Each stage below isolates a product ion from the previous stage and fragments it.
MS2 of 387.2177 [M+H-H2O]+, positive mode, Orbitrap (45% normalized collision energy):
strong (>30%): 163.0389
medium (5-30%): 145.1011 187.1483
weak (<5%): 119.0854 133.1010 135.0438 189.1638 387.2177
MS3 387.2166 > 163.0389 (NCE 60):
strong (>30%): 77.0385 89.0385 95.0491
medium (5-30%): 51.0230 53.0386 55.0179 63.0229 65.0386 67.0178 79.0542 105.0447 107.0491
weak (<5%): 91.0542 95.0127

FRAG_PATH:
C23H31O5+ -(C14H24O2)-> C9H7O3+
Question: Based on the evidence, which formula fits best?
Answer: C23H32O6
Question: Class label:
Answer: Organoheterocyclic compounds > Benzofurans
Question: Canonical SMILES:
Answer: CC1CCC2C(C)(C)C(O)C(O)CC2(C)C12Cc1c(O)cc(CO)c(C=O)c1O2
Question: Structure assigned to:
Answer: Mer NF5003B
Question: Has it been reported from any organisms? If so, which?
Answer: Stachybotrys chartarum
